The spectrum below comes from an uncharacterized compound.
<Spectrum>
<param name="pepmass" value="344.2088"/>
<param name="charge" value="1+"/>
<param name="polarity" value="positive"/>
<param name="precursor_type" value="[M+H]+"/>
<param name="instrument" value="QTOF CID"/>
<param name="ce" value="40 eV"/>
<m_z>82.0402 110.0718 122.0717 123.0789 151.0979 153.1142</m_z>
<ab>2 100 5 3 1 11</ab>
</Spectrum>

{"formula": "C18H25N5O2", "smiles": "n12c(nnc1CN(C)C(=O)NCCOc1c(C)cccc1C)CCC2"}
